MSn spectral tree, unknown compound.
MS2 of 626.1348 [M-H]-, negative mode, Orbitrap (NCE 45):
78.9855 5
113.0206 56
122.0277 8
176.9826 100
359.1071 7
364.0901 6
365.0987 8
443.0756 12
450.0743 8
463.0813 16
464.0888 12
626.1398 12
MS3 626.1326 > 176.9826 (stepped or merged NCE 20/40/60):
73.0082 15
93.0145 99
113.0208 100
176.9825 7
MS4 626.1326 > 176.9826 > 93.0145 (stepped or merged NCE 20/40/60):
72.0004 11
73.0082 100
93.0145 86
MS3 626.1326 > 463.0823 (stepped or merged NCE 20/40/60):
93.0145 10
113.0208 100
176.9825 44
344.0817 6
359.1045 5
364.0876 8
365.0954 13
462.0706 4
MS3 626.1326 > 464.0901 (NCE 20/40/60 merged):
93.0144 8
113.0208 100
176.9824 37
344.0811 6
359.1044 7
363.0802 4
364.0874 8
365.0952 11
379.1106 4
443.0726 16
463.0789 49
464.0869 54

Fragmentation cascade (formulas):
C29H26F2N5O5S2- -(C23H23N5O3S)-> C6H3F2O2S- -(FHO2S)-> C6H2F-
1. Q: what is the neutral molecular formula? C29H27F2N5O5S2
2. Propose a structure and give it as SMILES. COc1ncc(-c2ccc3nccc(C#CCN4CCN(S(C)(=O)=O)CC4)c3c2)cc1NS(=O)(=O)c1ccc(F)cc1F
